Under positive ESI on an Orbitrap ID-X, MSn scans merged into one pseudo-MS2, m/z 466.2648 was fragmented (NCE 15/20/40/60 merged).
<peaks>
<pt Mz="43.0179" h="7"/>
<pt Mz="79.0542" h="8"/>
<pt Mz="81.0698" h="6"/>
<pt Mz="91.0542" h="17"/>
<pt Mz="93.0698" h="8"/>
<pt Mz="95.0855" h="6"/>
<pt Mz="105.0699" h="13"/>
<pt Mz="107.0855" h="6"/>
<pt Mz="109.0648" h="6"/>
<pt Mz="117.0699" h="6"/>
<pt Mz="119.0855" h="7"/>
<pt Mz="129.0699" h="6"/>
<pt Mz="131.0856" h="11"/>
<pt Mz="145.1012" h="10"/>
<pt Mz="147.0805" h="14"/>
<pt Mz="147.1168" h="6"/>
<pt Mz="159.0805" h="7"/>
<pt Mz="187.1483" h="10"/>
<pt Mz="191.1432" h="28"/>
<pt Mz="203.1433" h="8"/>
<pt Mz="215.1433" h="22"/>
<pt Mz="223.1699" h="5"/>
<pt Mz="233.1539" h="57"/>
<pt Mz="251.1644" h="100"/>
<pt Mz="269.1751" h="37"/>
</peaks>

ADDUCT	[M+NH4]+
FORMULA	C21H36O10
SMILES	CC(C)(OC1OC(CO)C(O)C(O)C1O)C1CCC(O)(CO)C2CC(=O)C(C)(O)C2C1
NAME	Atractyloside A
